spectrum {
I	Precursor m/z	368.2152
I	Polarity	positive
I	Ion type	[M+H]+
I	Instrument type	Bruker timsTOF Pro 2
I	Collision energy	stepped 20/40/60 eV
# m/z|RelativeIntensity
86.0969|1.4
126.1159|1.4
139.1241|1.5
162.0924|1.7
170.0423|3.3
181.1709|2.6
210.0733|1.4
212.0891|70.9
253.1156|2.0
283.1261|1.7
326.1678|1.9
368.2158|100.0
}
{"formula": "C19H27F2N3O2", "smiles": "CC(C)N1CCN(C2CCCN(c3ccc(OC(F)F)cc3)C2=O)CC1", "name": "1-[4-(difluoromethoxy)phenyl]-3-[4-(propan-2-yl)piperazin-1-yl]piperidin-2-one"}
